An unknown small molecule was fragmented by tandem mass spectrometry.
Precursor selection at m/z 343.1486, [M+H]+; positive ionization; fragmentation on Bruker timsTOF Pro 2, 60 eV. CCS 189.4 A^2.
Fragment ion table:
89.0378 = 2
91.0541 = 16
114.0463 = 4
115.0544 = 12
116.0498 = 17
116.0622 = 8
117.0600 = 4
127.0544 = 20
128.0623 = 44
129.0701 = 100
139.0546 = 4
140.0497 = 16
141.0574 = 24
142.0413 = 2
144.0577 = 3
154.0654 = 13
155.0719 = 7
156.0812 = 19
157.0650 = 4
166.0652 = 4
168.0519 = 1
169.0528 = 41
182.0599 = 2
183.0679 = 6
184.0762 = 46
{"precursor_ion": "C19H23N2O2S+", "fragments": "184.0762 C12H10NO+; 169.0528 C11H7NO+; 141.0574 C10H7N+", "formula": "C19H22N2O2S", "groups": "amide, thioether, benzene ring, pyridine, piperidine", "smiles": "CSC1CCN(C(=O)c2ccc(Oc3cccc(C)c3)cn2)CC1"}
